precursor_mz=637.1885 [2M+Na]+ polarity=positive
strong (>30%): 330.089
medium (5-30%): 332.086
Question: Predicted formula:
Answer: C14H17N3O3S
Question: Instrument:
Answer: Bruker timsTOF Pro 2
Question: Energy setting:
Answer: 20 eV
Question: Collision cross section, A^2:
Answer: 244.8
